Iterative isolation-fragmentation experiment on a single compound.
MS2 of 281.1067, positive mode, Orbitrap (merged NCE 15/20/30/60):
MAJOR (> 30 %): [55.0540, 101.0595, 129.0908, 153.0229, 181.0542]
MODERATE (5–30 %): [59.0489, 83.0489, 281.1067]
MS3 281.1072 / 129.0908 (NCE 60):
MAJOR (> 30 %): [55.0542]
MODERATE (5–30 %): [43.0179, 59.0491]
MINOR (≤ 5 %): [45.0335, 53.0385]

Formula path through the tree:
C12H17N4O2S+, minus C5H4N4S gives C7H13O2+
1. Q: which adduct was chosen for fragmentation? [M+H]+
2. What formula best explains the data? C12H16N4O2S
3. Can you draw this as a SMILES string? CCOC(=O)CCC(C)Sc1nc2ncncc2[nH]1
4. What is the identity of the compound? ethyl 4-(7H-purin-8-ylsulfanyl)pentanoate
